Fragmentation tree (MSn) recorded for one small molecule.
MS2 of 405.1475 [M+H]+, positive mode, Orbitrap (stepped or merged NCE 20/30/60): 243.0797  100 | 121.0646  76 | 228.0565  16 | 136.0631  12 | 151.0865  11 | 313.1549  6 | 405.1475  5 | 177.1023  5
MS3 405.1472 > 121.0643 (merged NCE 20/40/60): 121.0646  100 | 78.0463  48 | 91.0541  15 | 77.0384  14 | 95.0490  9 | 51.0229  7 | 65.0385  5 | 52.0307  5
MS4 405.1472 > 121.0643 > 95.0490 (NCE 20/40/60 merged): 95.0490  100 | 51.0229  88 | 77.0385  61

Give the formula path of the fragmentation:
C20H25N2O5S+ -(C12H16N2O4S)-> C8H9O+ -(C2H2)-> C6H7O+
1. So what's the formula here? C20H24N2O5S
2. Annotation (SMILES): COc1ccc(CCC(=O)Nc2cc(N3CCCS3(=O)=O)ccc2OC)cc1
